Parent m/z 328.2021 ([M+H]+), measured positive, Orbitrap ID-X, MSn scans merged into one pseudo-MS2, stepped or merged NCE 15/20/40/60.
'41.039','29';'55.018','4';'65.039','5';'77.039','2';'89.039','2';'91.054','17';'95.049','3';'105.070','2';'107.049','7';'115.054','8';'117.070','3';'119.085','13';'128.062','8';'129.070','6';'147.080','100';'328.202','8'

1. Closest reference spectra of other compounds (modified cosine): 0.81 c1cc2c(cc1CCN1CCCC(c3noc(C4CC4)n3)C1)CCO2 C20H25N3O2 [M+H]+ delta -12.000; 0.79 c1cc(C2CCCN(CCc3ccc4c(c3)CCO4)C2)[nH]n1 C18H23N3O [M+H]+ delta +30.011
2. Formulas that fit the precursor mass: C11H27ClFN7O (-0.4 ppm), C19H25N3O2 (+0.4 ppm), C13H31Cl2N5 (-2.5 ppm); 13 CHNOPSFCl formulas within 5 ppm
3. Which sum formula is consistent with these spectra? C19H25N3O2
4. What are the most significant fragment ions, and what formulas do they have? 147.080 C10H11O+; 128.062 C10H8+; 119.085 C9H11+; 91.054 C7H7+; 41.039 C3H5+
5. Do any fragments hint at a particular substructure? 107.049 = hydroxybenzyl, 91.054 = benzyl/tropylium
6. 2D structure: OC1CC(Cn2cccn2)CC1NCc1ccc(OC2CC2)cc1
